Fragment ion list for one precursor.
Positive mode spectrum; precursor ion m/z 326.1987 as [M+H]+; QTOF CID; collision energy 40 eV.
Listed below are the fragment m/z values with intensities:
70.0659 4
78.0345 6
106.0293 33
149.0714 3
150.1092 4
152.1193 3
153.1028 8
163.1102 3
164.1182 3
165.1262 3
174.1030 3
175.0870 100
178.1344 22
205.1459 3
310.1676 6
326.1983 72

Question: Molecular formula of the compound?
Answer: C18H23N5O
Question: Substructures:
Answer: amide, aniline nitrogen, pyridine, piperazine, pyrimidine
Question: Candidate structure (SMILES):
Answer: Cc1cc(N2CCN(C(=O)c3ccncc3)CC2)nc(C(C)C)n1
